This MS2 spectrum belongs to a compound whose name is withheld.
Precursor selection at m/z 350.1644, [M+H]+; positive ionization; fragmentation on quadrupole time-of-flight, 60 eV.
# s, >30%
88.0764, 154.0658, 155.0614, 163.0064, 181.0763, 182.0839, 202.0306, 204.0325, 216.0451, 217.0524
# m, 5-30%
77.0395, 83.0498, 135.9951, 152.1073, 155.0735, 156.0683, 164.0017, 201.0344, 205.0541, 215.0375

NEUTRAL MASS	349.1557
DIAGNOSTIC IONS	77.0395 = phenyl
FORMULA	C18H24ClN3O2
SMILES	CCOC1CC(CNc2cc(Cl)ccc2C#N)(N2CCOCC2)C1
